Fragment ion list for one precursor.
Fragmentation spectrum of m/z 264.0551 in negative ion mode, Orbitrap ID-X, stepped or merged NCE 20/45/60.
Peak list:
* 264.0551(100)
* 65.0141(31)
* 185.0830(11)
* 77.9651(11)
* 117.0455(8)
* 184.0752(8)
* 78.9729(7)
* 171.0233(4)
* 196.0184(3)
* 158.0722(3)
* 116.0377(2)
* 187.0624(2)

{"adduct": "[M-H]-", "neutral_mass": "265.0633", "precursor_ion": "C10H10N5O2S-", "fragments": "185.0830 C10H9N4-; 184.0752 C10H8N4-; 77.9651 NO2S-", "formula": "C10H11N5O2S", "rdbe": "8", "class": "Benzene and substituted derivatives / Benzenesulfonamides", "groups": "aniline nitrogen, sulfonamide, benzene ring, pyrimidine", "smiles": "Nc1cc(Nc2ccc(S(N)(=O)=O)cc2)ncn1", "name": "4-[(6-AMINO-4-PYRIMIDINYL)AMINO]BENZENESULFONAMIDE"}
